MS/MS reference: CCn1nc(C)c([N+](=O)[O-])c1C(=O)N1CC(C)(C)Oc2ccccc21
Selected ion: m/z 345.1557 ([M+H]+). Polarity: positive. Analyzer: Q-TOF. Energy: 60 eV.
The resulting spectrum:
69.009 | 42
80.050 | 19 C5H6N+
93.034 | 15 C6H5O+
108.045 | 17 C6H6NO+
120.045 | 100 C7H6NO+
136.040 | 22 C7H6NO2+
146.061 | 13 C9H8NO+
148.076 | 22 C9H10NO+
Ion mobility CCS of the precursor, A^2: 175.5
